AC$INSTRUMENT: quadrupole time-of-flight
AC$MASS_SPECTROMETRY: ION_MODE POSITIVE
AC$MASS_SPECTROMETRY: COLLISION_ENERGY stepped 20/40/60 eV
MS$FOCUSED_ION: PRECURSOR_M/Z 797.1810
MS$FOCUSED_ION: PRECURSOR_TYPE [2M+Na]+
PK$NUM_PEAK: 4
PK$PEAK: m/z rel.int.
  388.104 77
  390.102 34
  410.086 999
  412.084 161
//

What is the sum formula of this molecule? C17H17ClF3N3O2
